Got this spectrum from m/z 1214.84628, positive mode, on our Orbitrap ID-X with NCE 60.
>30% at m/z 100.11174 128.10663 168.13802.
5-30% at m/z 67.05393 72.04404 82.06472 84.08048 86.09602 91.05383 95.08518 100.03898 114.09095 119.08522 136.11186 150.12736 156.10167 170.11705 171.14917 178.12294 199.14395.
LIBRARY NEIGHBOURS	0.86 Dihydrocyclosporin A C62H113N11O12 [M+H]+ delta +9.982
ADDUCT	[M+H]+
NEUTRAL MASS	1213.8414
FORMULA	C63H111N11O12
FRAGMENTS	95.08518 C7H11+, 86.09602 C5H12N+, 67.05393 C5H7+
CLASS	Peptidomimetics / Peptoid-peptide hybrids
GROUPS	lactam, alcohol
SMILES	C=CC=CCC(C)C(O)C1C(=O)NC(CC)C(=O)N(C)CC(=O)N(C)C(CC(C)C)C(=O)NC(C(C)C)C(=O)N(C)C(CC(C)C)C(=O)NC(C)C(=O)NC(C)C(=O)N(C)C(CC(C)C)C(=O)N(C)C(CC(C)C)C(=O)N(C)C(C(C)C)C(=O)N1C
NAME	Voclosporin
